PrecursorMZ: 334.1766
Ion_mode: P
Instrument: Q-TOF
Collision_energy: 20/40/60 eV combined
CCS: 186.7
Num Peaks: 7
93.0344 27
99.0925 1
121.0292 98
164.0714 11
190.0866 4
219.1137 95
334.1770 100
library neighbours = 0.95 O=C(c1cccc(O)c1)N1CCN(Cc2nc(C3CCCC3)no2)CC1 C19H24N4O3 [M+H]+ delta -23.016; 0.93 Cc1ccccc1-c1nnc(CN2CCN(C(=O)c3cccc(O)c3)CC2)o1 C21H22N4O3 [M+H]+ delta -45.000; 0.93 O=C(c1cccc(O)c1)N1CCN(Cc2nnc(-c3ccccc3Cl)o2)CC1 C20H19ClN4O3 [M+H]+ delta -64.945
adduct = [M+H]+
candidate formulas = C17H23N3O4 (+1.4 ppm), C16H28ClNO4 (-4.1 ppm), C8H22F3N9S (+6.7 ppm); 31 CHNOPSFCl formulas within 10 ppm
formula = C17H23N3O4
fragments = 219.1137 C12H15N2O2+, 121.0292 C7H5O2+, 93.0344 C6H5O+
smiles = O=C(CN1CCN(C(=O)c2cccc(O)c2)CC1)N1CCOCC1
